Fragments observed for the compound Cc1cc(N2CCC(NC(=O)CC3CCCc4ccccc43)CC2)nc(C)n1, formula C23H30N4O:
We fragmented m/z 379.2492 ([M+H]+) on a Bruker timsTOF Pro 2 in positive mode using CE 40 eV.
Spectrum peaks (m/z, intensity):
[91.0547, 3][C7H7+] [124.0873, 5][C6H10N3+] [131.0859, 91][C10H11+] [136.0873, 53][C7H10N3+] [145.1016, 3][C11H13+] [150.1032, 7][C8H12N3+]
[162.1032, 7][C9H12N3+] [189.1265, 3] [190.1342, 82][C11H16N3+] [205.1451, 14][C11H17N4+] [207.1607, 69][C11H19N4+] [379.2498, 100][C23H31N4O+]
Ion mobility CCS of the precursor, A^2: 199.5
